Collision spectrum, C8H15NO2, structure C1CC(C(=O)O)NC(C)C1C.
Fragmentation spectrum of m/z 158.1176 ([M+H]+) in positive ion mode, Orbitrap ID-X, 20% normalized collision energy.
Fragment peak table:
MAJOR, over 30%:
112.1120 158.1177
MODERATE, 5 to 30%:
80.0244 95.0854
MINOR, up to 5%:
69.0697 74.0235 123.0805
